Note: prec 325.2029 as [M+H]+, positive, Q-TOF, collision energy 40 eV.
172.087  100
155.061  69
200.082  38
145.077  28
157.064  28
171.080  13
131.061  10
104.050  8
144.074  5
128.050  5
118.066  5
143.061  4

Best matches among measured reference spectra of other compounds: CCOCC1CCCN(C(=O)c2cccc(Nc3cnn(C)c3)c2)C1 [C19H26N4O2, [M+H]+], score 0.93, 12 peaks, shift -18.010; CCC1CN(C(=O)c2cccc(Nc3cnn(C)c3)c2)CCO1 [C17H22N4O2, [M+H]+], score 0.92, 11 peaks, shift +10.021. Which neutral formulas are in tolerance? C11H26ClFN8 (+1.0 ppm), C19H24N4O (+1.9 ppm), C9H22F2N10O (+3.1 ppm), C9H25FN10S (-3.8 ppm), C13H26F2N4O3 (-5.2 ppm); 24 CHNOPSFCl formulas within 10 ppm. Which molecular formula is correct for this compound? C19H24N4O. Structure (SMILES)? Cn1cc(Nc2cccc(C(=O)N(C3CCCC3)C3CC3)c2)cn1.
